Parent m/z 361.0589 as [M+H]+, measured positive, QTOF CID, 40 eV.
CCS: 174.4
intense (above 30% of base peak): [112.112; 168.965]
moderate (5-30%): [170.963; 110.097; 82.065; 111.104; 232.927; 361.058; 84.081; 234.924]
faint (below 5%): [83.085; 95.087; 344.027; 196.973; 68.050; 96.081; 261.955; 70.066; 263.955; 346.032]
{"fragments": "168.965 C7H6Br+, 112.112 C7H14N+, 110.097 C7H12N+", "formula": "C14H21BrN2O2S", "rdbe": "5", "smiles": "Cc1c(Br)cccc1S(=O)(=O)NCCC1CCCNC1"}
